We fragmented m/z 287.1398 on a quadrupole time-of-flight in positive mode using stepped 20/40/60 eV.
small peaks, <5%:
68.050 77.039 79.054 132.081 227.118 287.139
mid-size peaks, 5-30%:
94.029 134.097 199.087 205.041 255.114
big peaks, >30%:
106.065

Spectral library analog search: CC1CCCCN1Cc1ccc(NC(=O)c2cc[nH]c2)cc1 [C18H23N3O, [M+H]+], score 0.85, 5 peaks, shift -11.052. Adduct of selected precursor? [M+H]+. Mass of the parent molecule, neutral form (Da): 286.1317. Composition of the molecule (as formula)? C16H18N2O3. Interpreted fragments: 255.114 C15H15N2O2+; 199.087 C12H11N2O+; 134.097 C9H12N+; 106.065 C7H8N+; 94.029 C5H4NO+; 77.039 C6H5+; 68.050 C4H6N+. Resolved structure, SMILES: COC(=O)C(C)Cc1ccc(NC(=O)c2ccc[nH]2)cc1.
